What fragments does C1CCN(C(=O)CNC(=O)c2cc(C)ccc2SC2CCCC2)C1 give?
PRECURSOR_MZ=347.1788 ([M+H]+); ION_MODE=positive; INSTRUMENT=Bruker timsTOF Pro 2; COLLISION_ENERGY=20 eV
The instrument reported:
72.0811; 60
163.0588; 3
175.0576; 3
180.0485; 10
201.0739; 86
203.0714; 5
208.0437; 2
219.0841; 56
221.0831; 4
248.1105; 13
276.1055; 100
278.1040; 8
347.1798; 7
